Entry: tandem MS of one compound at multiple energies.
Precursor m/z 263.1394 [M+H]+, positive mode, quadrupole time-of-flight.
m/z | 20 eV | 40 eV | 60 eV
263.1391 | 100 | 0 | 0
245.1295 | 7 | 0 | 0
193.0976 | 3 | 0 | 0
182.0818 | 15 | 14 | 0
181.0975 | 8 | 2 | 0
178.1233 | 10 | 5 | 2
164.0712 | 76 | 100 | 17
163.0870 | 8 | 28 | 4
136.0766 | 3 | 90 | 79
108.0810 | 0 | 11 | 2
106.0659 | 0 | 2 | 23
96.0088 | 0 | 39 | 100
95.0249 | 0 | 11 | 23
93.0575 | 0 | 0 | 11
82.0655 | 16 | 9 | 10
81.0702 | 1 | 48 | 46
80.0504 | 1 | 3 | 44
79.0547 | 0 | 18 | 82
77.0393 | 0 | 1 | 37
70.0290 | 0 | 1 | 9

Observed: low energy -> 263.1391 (C14H19N2O3+) base peak; high energy -> 96.0088 (C4H2NO2+) base peak.
Fragments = 164.0712 C9H10NO2+, 163.0870 C9H11N2O+, 136.0766 C8H10NO+, 108.0810 C7H10N+, 106.0659 C7H8N+, 96.0088 C4H2NO2+, 95.0249 C4H3N2O+, 93.0575 C6H7N+
Formula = C14H18N2O3
Smiles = O=C(c1coc(C2CCCC2)n1)N1C2COCC1C2
Name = 6-(2-cyclopentyl-1,3-oxazole-4-carbonyl)-3-oxa-6-azabicyclo[3.1.1]heptane
